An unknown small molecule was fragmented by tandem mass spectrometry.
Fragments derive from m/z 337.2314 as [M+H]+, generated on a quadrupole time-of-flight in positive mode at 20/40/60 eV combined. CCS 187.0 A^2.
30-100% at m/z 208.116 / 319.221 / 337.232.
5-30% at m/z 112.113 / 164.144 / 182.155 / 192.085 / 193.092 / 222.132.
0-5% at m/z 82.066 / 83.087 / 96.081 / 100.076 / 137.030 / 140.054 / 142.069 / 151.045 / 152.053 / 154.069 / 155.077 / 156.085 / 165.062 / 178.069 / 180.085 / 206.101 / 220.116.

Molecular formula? C19H32N2OS
Top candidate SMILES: C1CCC(CN2CCC(O)(Cc3nc(C(C)(C)C)cs3)CC2)C1
